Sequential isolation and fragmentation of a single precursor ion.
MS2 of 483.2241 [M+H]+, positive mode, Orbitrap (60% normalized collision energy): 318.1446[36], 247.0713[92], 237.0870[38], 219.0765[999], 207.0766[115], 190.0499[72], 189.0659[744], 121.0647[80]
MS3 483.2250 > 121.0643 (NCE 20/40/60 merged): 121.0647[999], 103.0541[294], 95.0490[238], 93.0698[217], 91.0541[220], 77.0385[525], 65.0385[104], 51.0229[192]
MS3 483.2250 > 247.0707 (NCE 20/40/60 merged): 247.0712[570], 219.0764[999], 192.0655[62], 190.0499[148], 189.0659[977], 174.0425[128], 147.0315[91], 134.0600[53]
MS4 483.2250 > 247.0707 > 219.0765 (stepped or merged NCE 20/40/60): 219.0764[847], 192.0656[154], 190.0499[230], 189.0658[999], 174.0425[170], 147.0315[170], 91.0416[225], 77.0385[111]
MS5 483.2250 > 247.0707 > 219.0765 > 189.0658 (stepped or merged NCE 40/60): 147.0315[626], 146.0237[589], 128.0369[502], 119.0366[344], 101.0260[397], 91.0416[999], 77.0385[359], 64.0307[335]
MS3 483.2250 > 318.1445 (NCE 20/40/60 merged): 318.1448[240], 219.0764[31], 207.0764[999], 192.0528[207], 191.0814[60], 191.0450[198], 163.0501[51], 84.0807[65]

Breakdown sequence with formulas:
C25H31N4O6+ -(C17H22N4O5)-> C8H9O+
C25H31N4O6+ -(C13H20N2O2)-> C12H11N2O4+ -(CO)-> C11H11N2O3+ -(CH2O)-> C10H9N2O2+
C25H31N4O6+ -(C9H11NO2)-> C16H20N3O4+
Best-fit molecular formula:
C25H30N4O6
Assigned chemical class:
Amino acids, peptides, and analogues
Compound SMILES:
COc1cc2ncn(CC(=O)NC(C(=O)NCCc3ccc(O)cc3)C(C)C)c(=O)c2cc1OC
